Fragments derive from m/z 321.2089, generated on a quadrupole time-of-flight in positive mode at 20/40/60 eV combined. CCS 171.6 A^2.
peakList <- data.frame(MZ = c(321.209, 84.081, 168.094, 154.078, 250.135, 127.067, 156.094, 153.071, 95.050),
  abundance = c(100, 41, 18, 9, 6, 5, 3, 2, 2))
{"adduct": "[M+H]+", "neutral_mass": "320.2012", "formula": "C17H25FN4O", "fragments": "250.135 C13H17FN3O+; 168.094 C8H11FN3+; 154.078 C7H9FN3+; 127.067 C6H8FN2+; 84.081 C5H10N+", "neutral_losses": "C4H9N (pyrrolidine) to 250.135", "groups": "tertiary amine, pyrrolidine, pyrimidine, aryl fluoride", "smiles": "CCc1ncnc(N2CC3COCC3(CN3CCCC3)C2)c1F"}
